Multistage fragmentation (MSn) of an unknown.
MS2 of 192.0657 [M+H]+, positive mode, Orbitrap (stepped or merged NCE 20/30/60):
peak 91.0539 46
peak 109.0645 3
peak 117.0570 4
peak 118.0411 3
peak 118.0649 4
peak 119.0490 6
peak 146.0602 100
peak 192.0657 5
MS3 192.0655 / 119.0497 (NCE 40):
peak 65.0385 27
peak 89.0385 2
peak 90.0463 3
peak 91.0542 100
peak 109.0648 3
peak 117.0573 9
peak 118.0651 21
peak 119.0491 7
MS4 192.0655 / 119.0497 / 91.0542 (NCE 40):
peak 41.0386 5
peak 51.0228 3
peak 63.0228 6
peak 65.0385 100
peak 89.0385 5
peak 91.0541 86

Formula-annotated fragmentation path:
C10H10NO3+, minus C2H3NO2 gives C8H7O+, minus CO gives C7H7+
Neutral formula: C10H9NO3
Connectivity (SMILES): O=C(O)CN1Cc2ccccc2C1=O
